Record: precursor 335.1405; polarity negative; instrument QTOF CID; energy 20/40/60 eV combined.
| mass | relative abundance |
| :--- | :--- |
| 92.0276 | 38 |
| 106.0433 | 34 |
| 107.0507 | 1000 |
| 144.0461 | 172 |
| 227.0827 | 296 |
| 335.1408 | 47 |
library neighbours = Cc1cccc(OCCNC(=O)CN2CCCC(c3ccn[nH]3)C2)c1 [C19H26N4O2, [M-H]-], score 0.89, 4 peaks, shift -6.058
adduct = [M-H]-
neutral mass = 336.1474
candidate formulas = C20H20N2O3 (+1.1 ppm), C9H23ClF2N6O3 (-3.1 ppm), C14H21N6O2P (+4.2 ppm), C13H25FN4OS2 (+7.1 ppm); 53 CHNOPSFCl formulas within 10 ppm
formula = C20H20N2O3
fragments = 227.0827 C13H11N2O2-, 144.0461 C9H6NO-, 107.0507 C7H7O-
rdbe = 12
groups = amide; benzene ring; pyridine
smiles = Cc1cccc(OC(C)CNC(=O)c2cc3ccccc3c(=O)[nH]2)c1
